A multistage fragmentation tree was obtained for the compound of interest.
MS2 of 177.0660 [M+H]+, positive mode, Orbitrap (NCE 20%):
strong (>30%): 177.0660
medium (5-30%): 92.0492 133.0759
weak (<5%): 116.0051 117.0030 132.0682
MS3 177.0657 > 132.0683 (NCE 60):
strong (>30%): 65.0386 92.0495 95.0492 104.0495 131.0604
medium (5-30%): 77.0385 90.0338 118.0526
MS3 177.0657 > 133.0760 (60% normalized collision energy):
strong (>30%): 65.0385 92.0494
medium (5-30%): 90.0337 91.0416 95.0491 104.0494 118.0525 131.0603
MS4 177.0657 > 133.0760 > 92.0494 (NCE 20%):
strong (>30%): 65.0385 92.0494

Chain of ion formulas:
C9H9N2O2+ -(CHO2)-> C8H8N2+
C9H9N2O2+ -(CO2)-> C8H9N2+ -(C2H3N)-> C6H6N+
So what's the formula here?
C9H8N2O2
What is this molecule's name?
2-Methyl-2H-indazole-3-carboxylic acid
Structure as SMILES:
Cn1nc2ccccc2c1C(=O)O
